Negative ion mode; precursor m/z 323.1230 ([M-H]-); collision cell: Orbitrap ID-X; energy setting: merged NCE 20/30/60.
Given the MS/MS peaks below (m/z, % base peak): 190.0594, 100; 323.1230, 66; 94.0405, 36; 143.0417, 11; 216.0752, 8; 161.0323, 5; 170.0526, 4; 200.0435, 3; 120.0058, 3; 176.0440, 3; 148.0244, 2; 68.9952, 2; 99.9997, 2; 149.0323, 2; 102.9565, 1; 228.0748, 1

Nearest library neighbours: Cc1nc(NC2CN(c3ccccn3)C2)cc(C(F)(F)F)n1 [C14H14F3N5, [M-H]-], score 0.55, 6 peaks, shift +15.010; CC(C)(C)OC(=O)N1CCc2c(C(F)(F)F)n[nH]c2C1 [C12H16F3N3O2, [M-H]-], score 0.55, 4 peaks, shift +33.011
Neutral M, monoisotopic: 324.1310
What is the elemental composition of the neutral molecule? C14H15F3N6
What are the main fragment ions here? 216.0752 C9H9F3N3-; 190.0594 C7H7F3N3-; 161.0323 C6H4F3N2-; 143.0417 C6H5F2N2-; 94.0405 C4H4N3-
Functional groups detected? pyrimidine, trifluoromethyl
Proposed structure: Cc1nc(N(C)C2CN(c3cnccn3)C2)cc(C(F)(F)F)n1
